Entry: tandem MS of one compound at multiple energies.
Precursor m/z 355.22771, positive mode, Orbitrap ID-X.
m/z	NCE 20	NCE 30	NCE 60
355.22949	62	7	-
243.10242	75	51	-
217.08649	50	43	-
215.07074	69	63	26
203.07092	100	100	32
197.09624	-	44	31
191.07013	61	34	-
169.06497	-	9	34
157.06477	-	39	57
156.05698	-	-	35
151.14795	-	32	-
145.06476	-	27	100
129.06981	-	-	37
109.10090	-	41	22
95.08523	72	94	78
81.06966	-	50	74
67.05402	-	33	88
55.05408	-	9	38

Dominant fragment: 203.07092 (C12H11O3+) at low energy, 145.06476 (C10H9O+) at high energy.
Precursor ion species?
[M+H-2H2O]+
Give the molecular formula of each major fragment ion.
243.10242 C15H15O3+; 217.08649 C13H13O3+; 215.07074 C13H11O3+; 203.07092 C12H11O3+; 197.09624 C14H13O+; 191.07013 C11H11O3+; 169.06497 C12H9O+; 157.06477 C11H9O+
Candidate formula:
C23H34O5
Assigned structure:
OC(CCCCC)CCC1C(O)CC2Cc3c(cccc3OCC(=O)O)CC21
Identify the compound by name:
Treprostinil
